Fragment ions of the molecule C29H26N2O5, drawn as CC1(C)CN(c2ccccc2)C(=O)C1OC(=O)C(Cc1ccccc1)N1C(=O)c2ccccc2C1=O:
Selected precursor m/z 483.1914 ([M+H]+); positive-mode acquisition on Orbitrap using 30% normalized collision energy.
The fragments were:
69.070 4 C5H9+; 188.107 9 C12H14NO+; 206.118 7 C12H16NO2+; 232.076 3 C16H10NO+; 250.086 100 C16H12NO2+; 278.081 2 C17H12NO3+
